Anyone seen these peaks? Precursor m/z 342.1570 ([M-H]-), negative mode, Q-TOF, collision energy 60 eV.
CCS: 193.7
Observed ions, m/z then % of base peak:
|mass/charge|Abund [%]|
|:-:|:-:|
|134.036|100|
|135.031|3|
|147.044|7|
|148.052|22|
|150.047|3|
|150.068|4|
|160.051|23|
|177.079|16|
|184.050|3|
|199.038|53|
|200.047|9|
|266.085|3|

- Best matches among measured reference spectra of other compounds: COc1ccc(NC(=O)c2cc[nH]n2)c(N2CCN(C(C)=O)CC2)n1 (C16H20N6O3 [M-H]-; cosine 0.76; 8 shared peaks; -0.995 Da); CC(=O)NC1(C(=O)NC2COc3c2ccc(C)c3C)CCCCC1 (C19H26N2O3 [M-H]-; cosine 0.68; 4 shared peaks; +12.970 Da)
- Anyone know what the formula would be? C17H21N5O3
- Peak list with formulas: 160.051 C8H6N3O-; 148.052 C7H6N3O-; 134.036 C6H4N3O-
- Which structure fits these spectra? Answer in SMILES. c1(N2CCN(C(C)=O)CC2)nc(OC)ccc1NC(=O)c1ccc[nH]1
